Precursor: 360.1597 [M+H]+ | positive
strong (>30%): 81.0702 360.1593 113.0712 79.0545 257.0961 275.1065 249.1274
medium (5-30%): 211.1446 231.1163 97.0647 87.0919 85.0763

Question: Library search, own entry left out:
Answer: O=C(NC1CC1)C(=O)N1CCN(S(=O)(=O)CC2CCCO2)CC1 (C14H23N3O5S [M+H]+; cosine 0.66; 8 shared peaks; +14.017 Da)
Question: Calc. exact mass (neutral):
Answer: 359.1515
Question: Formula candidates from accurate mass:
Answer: C10H20F3N7O4 (-1.3 ppm), C20H22FNO4 (-2.4 ppm), C15H25N3O5S (+2.6 ppm); 66 CHNOPSFCl formulas within 10 ppm
Question: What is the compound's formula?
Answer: C15H25N3O5S
Question: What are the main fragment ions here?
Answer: 275.1065 C11H19N2O4S+; 257.0961 C11H17N2O3S+; 113.0712 C5H9N2O+; 81.0702 C6H9+; 79.0545 C6H7+
Question: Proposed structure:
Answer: O=C(NC1CC1)C(=O)N1CCN(S(=O)(=O)CC2CCCCO2)CC1
Question: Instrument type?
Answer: Bruker timsTOF Pro 2
Question: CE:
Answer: stepped 20/40/60 eV
Question: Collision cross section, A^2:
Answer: 183.3
